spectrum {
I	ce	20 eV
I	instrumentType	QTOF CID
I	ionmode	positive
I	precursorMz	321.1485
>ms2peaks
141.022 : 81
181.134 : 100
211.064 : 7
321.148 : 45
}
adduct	[M+H]+
formula	C16H21ClN4O
precursor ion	C16H22ClN4O+
fragments	211.064 C10H12ClN2O+, 181.134 C10H17N2O+, 141.022 C6H6ClN2+
smiles	Cc1nn(C)c(C)c1C1OCCC1CNc1ccncc1Cl
